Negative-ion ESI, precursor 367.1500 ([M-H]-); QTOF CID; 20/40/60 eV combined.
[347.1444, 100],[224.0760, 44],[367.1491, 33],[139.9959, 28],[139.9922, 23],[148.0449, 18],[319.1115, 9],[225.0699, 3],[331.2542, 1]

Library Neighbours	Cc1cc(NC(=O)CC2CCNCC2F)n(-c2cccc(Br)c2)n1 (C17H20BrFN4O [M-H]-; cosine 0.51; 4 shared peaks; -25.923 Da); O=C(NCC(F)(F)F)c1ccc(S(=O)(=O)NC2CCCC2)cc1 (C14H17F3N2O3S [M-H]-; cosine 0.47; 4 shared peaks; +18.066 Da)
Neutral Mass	368.1570
Formula	C18H25FN2O3S
Groups	amide; sulfonamide; benzene ring; piperidine
Smiles	O=C(NC1CCCCC1F)c1ccc(S(=O)(=O)N2CCCCC2)cc1
Name	rac-N-[(1R,2R)-2-fluorocyclohexyl]-4-(piperidine-1-sulfonyl)benzamide
